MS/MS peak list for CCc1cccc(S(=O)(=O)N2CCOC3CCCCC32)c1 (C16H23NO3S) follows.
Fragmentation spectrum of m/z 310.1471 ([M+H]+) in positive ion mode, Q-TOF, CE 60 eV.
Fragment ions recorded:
dominant (> 30 %): m/z 98.0607 [C5H8NO+], 79.0546 [C6H7+], 77.0390 [C6H5+], 103.0550 [C8H7+], 105.0707 [C8H9+]
minor (≤ 5 %): m/z 81.0703 [C6H9+], 110.0971 [C7H12N+]
Ion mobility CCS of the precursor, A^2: 168.4
